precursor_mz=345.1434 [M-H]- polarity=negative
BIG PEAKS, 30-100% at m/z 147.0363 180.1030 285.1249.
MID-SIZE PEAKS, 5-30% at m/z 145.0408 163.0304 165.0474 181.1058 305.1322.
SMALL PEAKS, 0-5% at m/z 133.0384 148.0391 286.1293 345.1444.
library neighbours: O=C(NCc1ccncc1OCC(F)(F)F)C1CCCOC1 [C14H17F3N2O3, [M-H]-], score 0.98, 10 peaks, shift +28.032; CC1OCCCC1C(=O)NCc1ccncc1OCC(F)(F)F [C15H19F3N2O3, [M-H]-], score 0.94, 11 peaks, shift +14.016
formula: C16H21F3N2O3
precursor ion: C16H20F3N2O3-
name: 2-ethyl-N-{[3-(2,2,2-trifluoroethoxy)pyridin-4-yl]methyl}oxane-3-carboxamide
smiles: CCC1OCCCC1C(=O)NCc1ccncc1OCC(F)(F)F
instrument: Bruker timsTOF Pro 2
collision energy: 20 eV
ccs: 173.7
